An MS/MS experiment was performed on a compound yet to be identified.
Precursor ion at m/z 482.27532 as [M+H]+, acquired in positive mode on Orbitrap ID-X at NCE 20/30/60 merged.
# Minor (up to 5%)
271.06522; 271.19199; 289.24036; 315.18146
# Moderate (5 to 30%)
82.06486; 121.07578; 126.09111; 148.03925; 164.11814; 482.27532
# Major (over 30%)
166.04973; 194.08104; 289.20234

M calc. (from [M+H]+): 482.27532 - 1.0073 = 481.2680 Da
The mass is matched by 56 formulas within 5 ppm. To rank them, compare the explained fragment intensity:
C21H36ClN9O2 0.0 ppm, 99%
C20H36N9O3P +0.4 ppm, 99%
C26H35N5O4 -1.8 ppm, 99%
Tied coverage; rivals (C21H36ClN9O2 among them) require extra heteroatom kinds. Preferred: C26H35N5O4, -1.8 ppm, RDBE 12.
Sub-formulas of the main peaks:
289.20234 C16H25N4O+, loss of C10H11NO3
194.08104 C10H12NO3+, loss of C16H24N4O
166.04973 C8H8NO3+, loss of C18H28N4O
164.11814 C9H14N3+, loss of C17H22N2O4
126.09111 C7H12NO+, loss of C19H24N4O3
121.07578 C7H9N2+, loss of C19H27N3O4
82.06486 C5H8N+, loss of C21H28N4O4
Assigned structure CCOC(=O)c1[nH]c(C)c(C(=O)N2CCC(CC(=O)N3CCN(c4ccccn4)CC3)CC2)c1C; molecular formula C26H35N5O4.
